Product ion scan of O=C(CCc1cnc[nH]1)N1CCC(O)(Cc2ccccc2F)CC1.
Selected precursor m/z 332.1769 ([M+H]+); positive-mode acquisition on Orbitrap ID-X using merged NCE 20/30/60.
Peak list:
81.0446 82 C4H5N2+
95.0603 37 C5H7N2+
123.0551 100 C6H7N2O+
141.0658 15
150.0714 12 C9H9FN+
192.1182 80 C12H15FN+
210.1289 60 C12H17FNO+
332.1768 36 C18H23FN3O2+
